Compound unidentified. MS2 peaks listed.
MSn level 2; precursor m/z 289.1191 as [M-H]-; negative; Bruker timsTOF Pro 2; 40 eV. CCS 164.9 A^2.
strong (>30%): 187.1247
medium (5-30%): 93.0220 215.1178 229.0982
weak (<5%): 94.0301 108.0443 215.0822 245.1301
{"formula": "C15H18N2O4", "smiles": "COc1ccnc(C(=O)N2CCC3(CC2)CC3C(=O)O)c1", "name": "6-(4-methoxypyridine-2-carbonyl)-6-azaspiro[2.5]octane-1-carboxylic acid"}
